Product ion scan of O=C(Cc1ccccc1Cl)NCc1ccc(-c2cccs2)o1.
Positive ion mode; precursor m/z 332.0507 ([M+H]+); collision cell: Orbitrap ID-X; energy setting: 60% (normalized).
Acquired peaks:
{91.0538, 31}
{110.9895, 14}
{134.0181, 6}
{135.0260, 22}
{163.0211, 100}
{178.0323, 2}
